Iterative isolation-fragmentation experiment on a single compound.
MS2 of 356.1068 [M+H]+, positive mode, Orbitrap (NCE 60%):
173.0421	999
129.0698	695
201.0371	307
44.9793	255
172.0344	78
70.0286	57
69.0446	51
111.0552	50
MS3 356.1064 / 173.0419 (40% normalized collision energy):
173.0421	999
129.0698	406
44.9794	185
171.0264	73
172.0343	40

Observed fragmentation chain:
C18H18N3O3S+, minus C7H9N3O3 gives C11H9S+
Q: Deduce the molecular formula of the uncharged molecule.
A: C18H17N3O3S
Q: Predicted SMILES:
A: Cc1ccc(-c2ccsc2C(=O)N2CCN3C(=O)NC(=O)C3C2)cc1
